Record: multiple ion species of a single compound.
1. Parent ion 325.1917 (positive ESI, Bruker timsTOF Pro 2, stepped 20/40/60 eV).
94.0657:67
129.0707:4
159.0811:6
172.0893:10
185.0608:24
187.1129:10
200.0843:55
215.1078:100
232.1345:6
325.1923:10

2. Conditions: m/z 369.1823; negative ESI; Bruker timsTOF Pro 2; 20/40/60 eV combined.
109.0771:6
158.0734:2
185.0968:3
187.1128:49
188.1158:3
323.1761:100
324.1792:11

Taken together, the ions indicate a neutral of 324.1844 from 325.1917 as [M+H]+, 324.1841 from 369.1823 as [M+HCOO]-.
Q: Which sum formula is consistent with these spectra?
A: C20H24N2O2
Q: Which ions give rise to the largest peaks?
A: from the [M+HCOO]- precursor, 323.1761 C20H23N2O2-, 187.1128 C13H15O-, 185.0968 C13H13O-, 109.0771 C6H9N2-
Q: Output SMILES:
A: Cc1cc2c(cc1C)C1(CCO2)CC1C(=O)NCCc1ccc[nH]1
